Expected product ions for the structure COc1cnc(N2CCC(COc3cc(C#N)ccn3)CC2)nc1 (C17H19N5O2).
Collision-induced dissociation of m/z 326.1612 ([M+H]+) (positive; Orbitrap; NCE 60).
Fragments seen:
**Intense** 138.066	152.082	206.129
**Moderate** 177.090	178.098	164.082	176.082	126.066	150.066	127.050	81.070	69.070
